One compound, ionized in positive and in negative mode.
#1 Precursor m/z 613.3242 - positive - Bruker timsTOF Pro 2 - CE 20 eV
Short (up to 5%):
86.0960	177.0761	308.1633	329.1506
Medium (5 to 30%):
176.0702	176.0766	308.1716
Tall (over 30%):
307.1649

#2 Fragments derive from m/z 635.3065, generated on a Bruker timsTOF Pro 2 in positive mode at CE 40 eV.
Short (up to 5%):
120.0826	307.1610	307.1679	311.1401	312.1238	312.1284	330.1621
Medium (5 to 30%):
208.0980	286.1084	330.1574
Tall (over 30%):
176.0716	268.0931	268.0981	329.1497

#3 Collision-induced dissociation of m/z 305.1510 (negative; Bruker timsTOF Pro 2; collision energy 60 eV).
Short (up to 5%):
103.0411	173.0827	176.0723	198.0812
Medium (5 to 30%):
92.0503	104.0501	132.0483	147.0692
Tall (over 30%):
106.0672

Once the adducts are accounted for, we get 306.1585 from 613.3242 as [2M+H]+; 306.1586 from 635.3065 as [2M+Na]+; 306.1583 from 305.1510 as [M-H]-.
FORMULA: C16H22N2O4
FRAGMENTS: from the [2M+Na]+ precursor, 208.0980 C11H14NO3+, 176.0716 C10H10NO2+
SMILES: CCCCC(NC(=O)c1cc(NC(C)=O)ccc1C)C(=O)O
NAME: (2S)-2-[(5-acetamido-2-methylphenyl)formamido]hexanoic acid
